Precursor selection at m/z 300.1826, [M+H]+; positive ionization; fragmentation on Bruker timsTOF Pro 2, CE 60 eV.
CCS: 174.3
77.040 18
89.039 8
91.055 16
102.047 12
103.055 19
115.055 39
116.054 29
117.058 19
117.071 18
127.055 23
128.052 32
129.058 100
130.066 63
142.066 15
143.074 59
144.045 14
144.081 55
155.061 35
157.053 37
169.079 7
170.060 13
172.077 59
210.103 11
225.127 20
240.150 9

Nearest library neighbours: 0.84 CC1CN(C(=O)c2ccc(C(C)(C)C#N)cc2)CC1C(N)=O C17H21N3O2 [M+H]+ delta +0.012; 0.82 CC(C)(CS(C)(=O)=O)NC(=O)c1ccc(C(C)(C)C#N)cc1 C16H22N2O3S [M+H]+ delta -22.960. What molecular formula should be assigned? C16H21N5O. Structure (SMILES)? CCc1ccccc1-n1cc(C(=O)N(C)C2CN(C)C2)nn1.
